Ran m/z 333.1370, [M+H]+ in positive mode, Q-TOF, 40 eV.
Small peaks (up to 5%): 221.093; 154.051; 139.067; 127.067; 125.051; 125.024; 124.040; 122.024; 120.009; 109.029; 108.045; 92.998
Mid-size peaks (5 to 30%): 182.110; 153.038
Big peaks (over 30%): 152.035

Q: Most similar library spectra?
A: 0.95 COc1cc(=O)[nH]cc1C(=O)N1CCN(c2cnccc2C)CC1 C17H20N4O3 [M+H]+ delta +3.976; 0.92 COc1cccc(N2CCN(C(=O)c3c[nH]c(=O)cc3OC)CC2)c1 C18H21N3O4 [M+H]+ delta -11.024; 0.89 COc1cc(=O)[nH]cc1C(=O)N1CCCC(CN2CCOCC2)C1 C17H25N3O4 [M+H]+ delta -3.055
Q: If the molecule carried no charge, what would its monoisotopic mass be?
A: 332.1285
Q: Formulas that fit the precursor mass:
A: C11H20F4N4OS (+1.0 ppm), C16H17FN4O3 (+3.8 ppm), C17H26Cl2O2 (-3.8 ppm), C16H17F5N2 (-4.4 ppm); 66 CHNOPSFCl formulas within 10 ppm
Q: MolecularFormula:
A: C16H17FN4O3
Q: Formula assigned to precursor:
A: C16H18FN4O3+
Q: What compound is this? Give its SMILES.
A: COc1cc(=O)[nH]cc1C(=O)N1CCN(c2cncc(F)c2)CC1
